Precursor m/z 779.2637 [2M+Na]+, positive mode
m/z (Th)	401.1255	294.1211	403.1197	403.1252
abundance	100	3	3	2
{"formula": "C17H22N4O4S", "fragments": "401.1255 C17H22N4NaO4S+; 294.1211 C15H17N3NaO2+", "smiles": "Cn1ncc2c1CCN(S(C)(=O)=O)C2C(=O)NCCc1cccc(O)c1", "instrument": "Bruker timsTOF Pro 2", "collision_energy": "20/40/60 eV combined", "ccs": "267.8"}
